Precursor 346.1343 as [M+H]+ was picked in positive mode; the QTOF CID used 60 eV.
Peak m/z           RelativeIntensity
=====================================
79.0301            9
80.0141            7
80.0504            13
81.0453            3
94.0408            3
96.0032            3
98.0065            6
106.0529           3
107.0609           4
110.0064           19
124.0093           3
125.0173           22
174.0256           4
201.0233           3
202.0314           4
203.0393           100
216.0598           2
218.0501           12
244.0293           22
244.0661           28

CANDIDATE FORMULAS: C16H19N5O2S (+3.1 ppm), C8H15F4N9O2 (-4.2 ppm), C13H23ClF3N3S (+4.9 ppm); 66 CHNOPSFCl formulas within 10 ppm
FORMULA: C16H19N5O2S
FRAGMENTS: 244.0661 C11H10N5S+; 203.0393 C9H7N4S+; 80.0504 C5H6N+
SMILES: CCOC(=O)C(C)C(C)Nc1ccc2nnc(-c3ccsc3)n2n1
